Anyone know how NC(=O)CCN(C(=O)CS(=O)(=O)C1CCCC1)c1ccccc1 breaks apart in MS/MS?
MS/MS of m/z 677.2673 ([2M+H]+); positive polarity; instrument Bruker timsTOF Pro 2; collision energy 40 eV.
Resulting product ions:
(106.065 2); (148.076 5); (250.090 13); (322.111 100)
CCS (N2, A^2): 242.7
